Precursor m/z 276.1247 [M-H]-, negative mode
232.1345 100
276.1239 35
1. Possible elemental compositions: C15H19NO4 (+2.1 ppm), C12H20FNO5 (-2.1 ppm), C13H21F2NOS (+2.8 ppm), C16H20FNS (+7.0 ppm), C8H16FN7O3 (+7.6 ppm); 15 CHNOPSFCl formulas within 10 ppm
2. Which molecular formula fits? C15H19NO4
3. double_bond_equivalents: 7
4. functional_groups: carboxylic acid, amide, benzene ring
5. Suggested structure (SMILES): CCC1CC(NC(=O)c2ccc(C(=O)O)cc2)CCO1
6. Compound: 4-[(2-ethyloxan-4-yl)carbamoyl]benzoic acid
7. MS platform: Bruker timsTOF Pro 2
8. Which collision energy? 20 eV
9. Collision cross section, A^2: 191.5
